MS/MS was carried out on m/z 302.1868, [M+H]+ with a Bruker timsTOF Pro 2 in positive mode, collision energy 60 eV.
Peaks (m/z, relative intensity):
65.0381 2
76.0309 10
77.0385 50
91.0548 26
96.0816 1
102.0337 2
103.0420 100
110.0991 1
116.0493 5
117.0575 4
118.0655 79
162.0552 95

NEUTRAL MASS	301.1790
DIAGNOSTIC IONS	91.0548 = benzyl/tropylium, 77.0385 = phenyl
FORMULA	C17H23N3O2
RDBE	8
SMILES	CN1CCC2(CCN(Cc3ccc4c(c3)oc(=O)n4C)C2)C1
NAME	3-methyl-6-({7-methyl-2,7-diazaspiro[4.4]nonan-2-yl}methyl)-2,3-dihydro-1,3-benzoxazol-2-one
